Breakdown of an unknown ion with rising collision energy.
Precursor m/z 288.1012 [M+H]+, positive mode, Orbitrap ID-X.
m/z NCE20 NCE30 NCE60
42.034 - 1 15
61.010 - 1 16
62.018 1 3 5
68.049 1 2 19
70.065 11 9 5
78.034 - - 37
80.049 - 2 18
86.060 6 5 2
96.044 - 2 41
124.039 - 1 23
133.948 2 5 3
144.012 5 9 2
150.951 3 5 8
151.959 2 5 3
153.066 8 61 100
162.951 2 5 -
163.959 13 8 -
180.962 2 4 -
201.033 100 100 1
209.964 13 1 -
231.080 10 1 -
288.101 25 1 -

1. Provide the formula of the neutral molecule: C11H17N3O4S
2. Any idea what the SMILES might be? CNC(=O)c1cc(S(=O)(=O)N2CC(CO)C2)cn1C
